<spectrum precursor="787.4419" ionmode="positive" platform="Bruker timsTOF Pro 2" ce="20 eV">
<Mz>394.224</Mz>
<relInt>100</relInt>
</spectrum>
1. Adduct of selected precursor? [2M+H]+
2. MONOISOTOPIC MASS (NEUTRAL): 393.2165
3. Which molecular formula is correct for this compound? C22H27N5O2
